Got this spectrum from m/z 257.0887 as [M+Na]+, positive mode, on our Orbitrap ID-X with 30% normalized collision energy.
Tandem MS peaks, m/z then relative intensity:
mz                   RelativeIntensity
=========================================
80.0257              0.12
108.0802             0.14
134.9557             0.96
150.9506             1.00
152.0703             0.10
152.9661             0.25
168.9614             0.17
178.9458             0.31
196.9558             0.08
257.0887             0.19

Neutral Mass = 234.1004
Precursor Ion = C12H14N2NaO3+
Fragments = 80.0257 C5H4O+
Formula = C12H14N2O3
Rdbe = 7
Groups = carboxylic acid, amide, pyridine, piperidine
Smiles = O=C(O)C1CCN(C(=O)c2ccccn2)CC1
